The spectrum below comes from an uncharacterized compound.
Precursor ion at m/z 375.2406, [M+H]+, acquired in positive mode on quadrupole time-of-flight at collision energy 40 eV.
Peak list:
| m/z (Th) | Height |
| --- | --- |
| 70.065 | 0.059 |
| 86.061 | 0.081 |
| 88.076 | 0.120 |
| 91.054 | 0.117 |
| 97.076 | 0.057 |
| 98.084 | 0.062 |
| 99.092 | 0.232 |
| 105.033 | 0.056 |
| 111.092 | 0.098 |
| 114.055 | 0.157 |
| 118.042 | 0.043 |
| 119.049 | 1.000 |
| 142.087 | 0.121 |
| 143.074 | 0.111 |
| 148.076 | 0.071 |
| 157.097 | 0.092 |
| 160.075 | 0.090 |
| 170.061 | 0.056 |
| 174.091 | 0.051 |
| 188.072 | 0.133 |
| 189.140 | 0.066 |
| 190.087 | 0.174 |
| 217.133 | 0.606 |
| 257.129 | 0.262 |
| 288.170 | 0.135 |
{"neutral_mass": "374.2318", "precursor_ion": "C20H31N4O3+", "diagnostic_ions": "91.054 = benzyl/tropylium", "formula": "C20H30N4O3", "rdbe": "8", "groups": "amide; tertiary amine; benzene ring; piperazine; morpholine", "smiles": "CN1CCN(Cc2ccc(C(=O)NCCC(=O)N3CCOCC3)cc2)CC1", "name": "4-[(4-methylpiperazin-1-yl)methyl]-N-[3-(morpholin-4-yl)-3-oxopropyl]benzamide"}
